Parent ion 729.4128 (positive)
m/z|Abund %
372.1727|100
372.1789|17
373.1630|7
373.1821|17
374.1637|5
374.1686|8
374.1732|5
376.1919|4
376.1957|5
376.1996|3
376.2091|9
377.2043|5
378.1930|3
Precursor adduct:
[2M+Na]+
Formula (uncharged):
C21H27N3O2
Proposed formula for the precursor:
C42H54N6NaO4+
What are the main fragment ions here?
376.1996 C21H27N3NaO2+
Which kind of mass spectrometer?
Bruker timsTOF Pro 2
Energy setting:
60 eV
